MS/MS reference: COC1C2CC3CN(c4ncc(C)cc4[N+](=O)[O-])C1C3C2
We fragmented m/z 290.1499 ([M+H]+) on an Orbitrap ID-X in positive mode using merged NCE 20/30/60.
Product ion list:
intense (>30%)	258.124 [C14H16N3O2+] 204.077 [C10H10N3O2+] 290.150 [C15H20N3O3+]
moderate (5-30%)	159.079 [C9H9N3+] 145.076 158.071 [C9H8N3+] 132.068 134.071 [C7H8N3+] 145.028 212.119 [C13H14N3+] 146.084
faint (<5%)	158.084
